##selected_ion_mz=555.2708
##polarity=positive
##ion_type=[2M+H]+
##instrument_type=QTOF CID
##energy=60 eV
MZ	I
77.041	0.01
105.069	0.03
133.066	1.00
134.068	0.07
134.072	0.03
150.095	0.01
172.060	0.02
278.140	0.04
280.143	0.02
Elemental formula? C15H19NO4
Exercise: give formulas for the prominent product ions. 278.140 C15H20NO4+; 133.066 C9H9O+
What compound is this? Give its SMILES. Cc1ccc(C(=O)N2CCC(O)(C(=O)O)CC2)cc1C
